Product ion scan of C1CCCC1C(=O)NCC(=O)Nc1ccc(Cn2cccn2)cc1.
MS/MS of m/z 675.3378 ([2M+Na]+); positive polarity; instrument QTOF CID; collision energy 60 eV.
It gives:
**Abundant (over 30%)** 349.1639
**Less abundant (5 to 30%)** 176.0681, 281.1263
